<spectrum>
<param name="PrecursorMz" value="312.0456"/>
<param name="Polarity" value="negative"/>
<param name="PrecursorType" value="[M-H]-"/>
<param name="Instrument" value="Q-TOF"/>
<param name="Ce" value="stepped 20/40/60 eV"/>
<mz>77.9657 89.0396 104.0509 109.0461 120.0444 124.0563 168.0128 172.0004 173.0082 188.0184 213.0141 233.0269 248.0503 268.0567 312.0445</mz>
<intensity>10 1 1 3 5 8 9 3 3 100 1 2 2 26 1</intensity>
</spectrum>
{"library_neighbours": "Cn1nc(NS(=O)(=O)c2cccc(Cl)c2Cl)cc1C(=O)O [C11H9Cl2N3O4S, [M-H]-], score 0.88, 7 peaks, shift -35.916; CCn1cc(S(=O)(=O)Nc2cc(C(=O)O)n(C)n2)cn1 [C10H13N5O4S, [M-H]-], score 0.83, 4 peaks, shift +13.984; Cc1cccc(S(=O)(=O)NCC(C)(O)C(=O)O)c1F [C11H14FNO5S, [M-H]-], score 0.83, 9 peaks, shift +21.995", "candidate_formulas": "C12H12FN3O4S (-1.2 ppm), C12H18ClF2NS2 (-2.7 ppm), C7H16ClN7OS2 (-5.6 ppm), C7H10ClF2N7O3 (+8.6 ppm); 67 CHNOPSFCl formulas within 10 ppm", "formula": "C12H12FN3O4S", "rdbe": "8", "smiles": "Cc1cccc(S(=O)(=O)Nc2cc(C(=O)O)n(C)n2)c1F"}
